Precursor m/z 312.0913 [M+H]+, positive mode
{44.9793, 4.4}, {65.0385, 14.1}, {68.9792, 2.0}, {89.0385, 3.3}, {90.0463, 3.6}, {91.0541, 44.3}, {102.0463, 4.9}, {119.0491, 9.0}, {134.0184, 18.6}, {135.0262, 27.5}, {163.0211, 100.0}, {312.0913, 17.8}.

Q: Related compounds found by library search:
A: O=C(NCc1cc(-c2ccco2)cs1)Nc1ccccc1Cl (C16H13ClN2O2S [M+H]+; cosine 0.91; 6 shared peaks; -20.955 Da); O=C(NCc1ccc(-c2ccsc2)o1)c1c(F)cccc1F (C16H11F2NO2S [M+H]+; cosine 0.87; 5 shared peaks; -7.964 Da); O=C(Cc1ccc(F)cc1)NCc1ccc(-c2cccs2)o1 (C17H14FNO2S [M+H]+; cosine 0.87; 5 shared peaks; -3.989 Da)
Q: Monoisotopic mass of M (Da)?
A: 311.0841
Q: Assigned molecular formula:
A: C15H13N5OS
Q: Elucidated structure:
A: Cc1cc(NCc2cc(-c3ccco3)cs2)n2ncnc2n1
Q: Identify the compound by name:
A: N-{[4-(furan-2-yl)thiophen-2-yl]methyl}-5-methyl-[1,2,4]triazolo[1,5-a]pyrimidin-7-amine
Q: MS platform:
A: Orbitrap ID-X, MSn scans merged into one pseudo-MS2
Q: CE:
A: NCE 20/30/40/60 merged
